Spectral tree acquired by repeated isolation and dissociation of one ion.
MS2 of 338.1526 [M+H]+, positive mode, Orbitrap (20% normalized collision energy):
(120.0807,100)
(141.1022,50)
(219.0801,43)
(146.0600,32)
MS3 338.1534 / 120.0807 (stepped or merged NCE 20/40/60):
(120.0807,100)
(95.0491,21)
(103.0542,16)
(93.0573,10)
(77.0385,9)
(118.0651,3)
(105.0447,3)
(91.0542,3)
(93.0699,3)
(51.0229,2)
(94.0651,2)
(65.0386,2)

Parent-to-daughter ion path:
C16H24N3O3S+, minus C8H14N2O3S gives C8H10N+
FORMULA	C16H23N3O3S
SMILES	CS(=O)(=O)NCC1CCCCN1C(=O)N1CCc2ccccc21
